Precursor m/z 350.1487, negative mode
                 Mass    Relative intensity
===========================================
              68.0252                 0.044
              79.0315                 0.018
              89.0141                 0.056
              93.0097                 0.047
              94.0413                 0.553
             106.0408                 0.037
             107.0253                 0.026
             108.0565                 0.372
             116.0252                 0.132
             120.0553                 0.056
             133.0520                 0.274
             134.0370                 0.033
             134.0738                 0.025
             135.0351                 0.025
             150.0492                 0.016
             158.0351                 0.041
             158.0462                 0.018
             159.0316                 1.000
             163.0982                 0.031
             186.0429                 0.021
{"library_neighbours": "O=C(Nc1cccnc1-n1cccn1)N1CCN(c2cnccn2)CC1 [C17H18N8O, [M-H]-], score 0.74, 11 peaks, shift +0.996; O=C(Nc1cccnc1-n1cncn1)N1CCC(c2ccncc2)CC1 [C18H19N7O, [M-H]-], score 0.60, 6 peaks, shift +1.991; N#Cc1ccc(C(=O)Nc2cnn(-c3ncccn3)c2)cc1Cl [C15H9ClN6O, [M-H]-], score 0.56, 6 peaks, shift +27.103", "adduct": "[M-H]-", "formula": "C16H17N9O", "fragments": "159.0316 C7H3N4O-; 133.0520 C6H5N4-; 120.0553 C6H6N3-; 116.0252 C6H2N3-; 108.0565 C5H6N3-; 94.0413 C4H4N3-; 89.0141 C5HN2-; 68.0252 C2H2N3-", "smiles": "O=C(Nc1cccnc1-n1cncn1)N1CCN(c2cnccn2)CC1", "instrument": "Bruker timsTOF Pro 2", "collision_energy": "60 eV", "ccs": "185.0"}
